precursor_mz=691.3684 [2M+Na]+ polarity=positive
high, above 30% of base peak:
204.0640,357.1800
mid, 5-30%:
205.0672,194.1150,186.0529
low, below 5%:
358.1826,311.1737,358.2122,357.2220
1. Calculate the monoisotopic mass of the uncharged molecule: 334.1893
2. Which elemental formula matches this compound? C18H26N2O4
3. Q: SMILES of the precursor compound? Cc1cc(C)c(CC(=O)NC(C(=O)O)C2CCCCCC2)c(=O)[nH]1
4. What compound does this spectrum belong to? 2-cycloheptyl-2-[2-(4,6-dimethyl-2-oxo-1,2-dihydropyridin-3-yl)acetamido]acetic acid
5. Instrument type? Bruker timsTOF Pro 2
6. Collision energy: 60 eV
7. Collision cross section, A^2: 266.4
